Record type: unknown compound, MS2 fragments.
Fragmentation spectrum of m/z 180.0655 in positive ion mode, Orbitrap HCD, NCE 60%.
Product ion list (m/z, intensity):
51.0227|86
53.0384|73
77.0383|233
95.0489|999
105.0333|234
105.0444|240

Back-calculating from [M+H]+, 180.0655 - 1.0073 yields a neutral mass of 179.0582 Da.
Exam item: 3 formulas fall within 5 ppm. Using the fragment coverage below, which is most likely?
C9H9NO3 -0.1 ppm, 87%
C7H11F2NS +1.1 ppm, 9%
C4H10ClN5O +4.7 ppm, 4%
Assigning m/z 105.0333 as C7H5O+ works for C9H9NO3; the same peak has no subformula in C7H11F2NS.
Fragment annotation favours C9H9NO3, with a -0.1 ppm error and RDBE of 6.
Explained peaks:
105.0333 C7H5O+, loss of glycine (C2H5NO2); benzoyl
77.0383 C6H5+, loss of C3H5NO3; phenyl
Substructure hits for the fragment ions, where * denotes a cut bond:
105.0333 *C(=O)c1ccccc1
77.0383 *c1ccccc1
On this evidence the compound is Hippuric acid (C9H9NO3), SMILES O=C(O)CNC(=O)c1ccccc1.
Structural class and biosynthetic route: Amino acids and Peptides > Small peptides
